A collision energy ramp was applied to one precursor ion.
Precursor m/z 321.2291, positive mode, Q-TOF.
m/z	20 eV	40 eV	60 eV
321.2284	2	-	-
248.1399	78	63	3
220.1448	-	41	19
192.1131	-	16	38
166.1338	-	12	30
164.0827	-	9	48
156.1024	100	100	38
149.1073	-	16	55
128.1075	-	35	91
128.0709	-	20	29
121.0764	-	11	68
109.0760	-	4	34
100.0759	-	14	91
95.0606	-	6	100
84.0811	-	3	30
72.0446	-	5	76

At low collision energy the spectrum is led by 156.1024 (C8H14NO2+); at high energy, 95.0606 (C5H7N2+) takes over.
1. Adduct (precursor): [M+H]+
2. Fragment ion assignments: 248.1399 C13H18N3O2+, 220.1448 C12H18N3O+, 192.1131 C10H14N3O+, 166.1338 C9H16N3+, 164.0827 C8H10N3O+, 156.1024 C8H14NO2+, 149.1073 C9H13N2+, 128.1075 C7H14NO+
3. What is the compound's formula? C17H28N4O2
4. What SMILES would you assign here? CCN(CC)C(=O)CCC(=O)N1CCC(c2ccnn2C)CC1
